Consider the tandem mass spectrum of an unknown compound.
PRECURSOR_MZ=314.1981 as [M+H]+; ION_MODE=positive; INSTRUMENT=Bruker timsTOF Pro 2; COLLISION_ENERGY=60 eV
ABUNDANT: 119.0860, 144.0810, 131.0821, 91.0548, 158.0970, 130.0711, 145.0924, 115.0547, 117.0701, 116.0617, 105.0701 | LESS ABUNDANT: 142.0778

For [M+H]+ the neutral molecule weighs 314.1981 - 1.0073 = 313.1908.
How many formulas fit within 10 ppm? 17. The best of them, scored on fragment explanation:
C17H23N5O +1.8 ppm, 82%
C14H24FN5O2 -1.9 ppm, 63%
C15H28N3O2P -3.5 ppm, 55%
C14H27N5OS -9.0 ppm, 55%
The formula C17H23N5O best accounts for the observed fragments, at +1.8 ppm and RDBE 9.
The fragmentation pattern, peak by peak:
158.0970 C11H12N+, loss of C6H12N4O
144.0810 C10H10N+, loss of C7H14N4O
142.0778 C11H10+, loss of C6H14N5O
119.0860 C9H11+, loss of C8H13N5O
117.0701 C9H9+, loss of C8H15N5O
116.0617 C9H8+, loss of C8H16N5O
115.0547 C9H7+, loss of C8H17N5O
105.0701 C8H9+, loss of C9H15N5O
91.0548 C7H7+, loss of C10H17N5O; benzyl/tropylium
Product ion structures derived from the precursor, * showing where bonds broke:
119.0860 *C(*)c1ccc(C)cc1C
117.0701 *C(*)c1ccc(C)cc1C
116.0617 *C(*)c1ccc(C)cc1C
115.0547 *C(*)c1ccc(C)cc1C
Final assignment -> 4-[(1-cyclopropyl-1H-1,2,3,4-tetrazol-5-yl)methyl]-2-(2,4-dimethylphenyl)morpholine, C17H23N5O, Cc1ccc(C2CN(Cc3nnnn3C3CC3)CCO2)c(C)c1
